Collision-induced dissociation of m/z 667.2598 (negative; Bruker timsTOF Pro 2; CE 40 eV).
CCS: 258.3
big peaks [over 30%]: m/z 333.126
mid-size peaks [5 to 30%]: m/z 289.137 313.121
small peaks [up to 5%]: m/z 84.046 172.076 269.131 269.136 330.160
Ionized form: [2M-H]-. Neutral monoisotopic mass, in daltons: 334.1329. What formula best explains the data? C17H19FN2O4. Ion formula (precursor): C34H37F2N4O8-. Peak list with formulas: 333.126 C17H18FN2O4-. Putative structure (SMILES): O=C(O)c1ccc(NC(=O)C2CCCN(C(=O)C3CC3)C2)c(F)c1.
